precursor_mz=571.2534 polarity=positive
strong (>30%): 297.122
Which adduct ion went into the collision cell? [2M+Na]+
Empirical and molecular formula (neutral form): C15H18N2O3
Annotated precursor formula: C30H36N4NaO6+
Assigned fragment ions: 297.122 C15H18N2NaO3+
MS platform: Bruker timsTOF Pro 2
Which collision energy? 20 eV
CCS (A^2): 237.7
